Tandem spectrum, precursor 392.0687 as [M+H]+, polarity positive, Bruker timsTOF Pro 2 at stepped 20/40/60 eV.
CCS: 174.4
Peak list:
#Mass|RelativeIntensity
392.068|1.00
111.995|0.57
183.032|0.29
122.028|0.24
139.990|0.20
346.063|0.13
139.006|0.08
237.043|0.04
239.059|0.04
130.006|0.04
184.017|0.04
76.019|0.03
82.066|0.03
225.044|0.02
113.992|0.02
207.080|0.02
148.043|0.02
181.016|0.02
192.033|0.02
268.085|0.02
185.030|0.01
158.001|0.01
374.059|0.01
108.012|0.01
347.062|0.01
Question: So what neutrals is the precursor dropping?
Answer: CH2O2 (formic acid (or H2O + CO)) to 346.063
Question: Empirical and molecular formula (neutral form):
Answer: C14H18ClN3O6S
Question: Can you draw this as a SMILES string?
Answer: CS(=O)(=O)N(CC(=O)O)CC1CN(C(=O)c2ccc(Cl)cn2)CCO1
